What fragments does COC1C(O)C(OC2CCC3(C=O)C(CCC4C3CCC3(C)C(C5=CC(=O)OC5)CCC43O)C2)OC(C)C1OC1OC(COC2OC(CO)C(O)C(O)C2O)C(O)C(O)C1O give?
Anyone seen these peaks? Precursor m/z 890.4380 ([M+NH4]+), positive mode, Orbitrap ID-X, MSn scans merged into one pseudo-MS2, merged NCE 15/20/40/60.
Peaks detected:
389.233 100 C23H33O5+
371.222 44 C23H31O4+
353.211 38 C23H29O3+
85.028 34 C4H5O2+
71.049 27 C4H7O+
83.049 25 C5H7O+
323.134 24
129.054 19 C6H9O3+
125.060 17 C7H9O2+
273.097 13
111.044 12 C6H7O2+
325.217 11 C22H29O2+
549.305 10 C30H45O9+
91.054 9 C7H7+
143.086 9
131.086 9
335.201 9 C23H27O2+
55.054 9 C4H7+
145.101 9
105.070 9
